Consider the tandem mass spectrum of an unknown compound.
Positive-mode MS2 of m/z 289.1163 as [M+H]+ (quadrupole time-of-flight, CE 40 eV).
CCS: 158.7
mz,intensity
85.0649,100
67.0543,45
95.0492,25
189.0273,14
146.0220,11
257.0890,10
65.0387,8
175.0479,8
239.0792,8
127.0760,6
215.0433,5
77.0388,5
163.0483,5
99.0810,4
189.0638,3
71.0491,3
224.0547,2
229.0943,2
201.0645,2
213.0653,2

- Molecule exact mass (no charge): 288.1086
- Formula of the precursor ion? C13H16F3N2O2+
- What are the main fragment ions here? 257.0890 C12H12F3N2O+; 189.0273 C7H4F3N2O+; 175.0479 C7H6F3N2+; 146.0220 C6H3F3N+; 95.0492 C6H7O+; 85.0649 C5H9O+; 67.0543 C5H7+; 65.0387 C5H5+
- Annotation, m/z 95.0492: C6H7O+
- Neutral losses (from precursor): CH4O (methanol) to 257.0890
- Molecular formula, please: C13H15F3N2O2
- What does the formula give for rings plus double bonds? 6
- Substructure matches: amide; methoxy; pyridine; trifluoromethyl
- Suggested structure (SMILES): COCCC1(C(=O)Nc2cc(C(F)(F)F)ccn2)CC1
